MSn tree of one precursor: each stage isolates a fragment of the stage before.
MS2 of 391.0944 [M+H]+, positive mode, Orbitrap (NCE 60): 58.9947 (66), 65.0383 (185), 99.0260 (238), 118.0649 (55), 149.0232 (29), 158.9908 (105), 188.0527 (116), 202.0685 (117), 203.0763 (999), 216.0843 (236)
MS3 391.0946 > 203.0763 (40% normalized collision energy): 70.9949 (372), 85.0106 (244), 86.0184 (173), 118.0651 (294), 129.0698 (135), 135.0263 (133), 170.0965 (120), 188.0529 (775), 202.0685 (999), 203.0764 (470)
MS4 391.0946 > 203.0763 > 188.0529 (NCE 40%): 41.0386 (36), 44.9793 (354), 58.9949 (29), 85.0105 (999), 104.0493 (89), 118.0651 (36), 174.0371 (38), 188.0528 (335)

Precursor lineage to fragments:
C19H20FN2O2S2+ -(C7H7FNO2S)-> C12H13NS+ -(CH3)-> C11H10NS+
{"formula": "C19H19FN2O2S2", "smiles": "Cc1cccc(-c2nc(C)c(CCNS(=O)(=O)c3ccccc3F)s2)c1"}
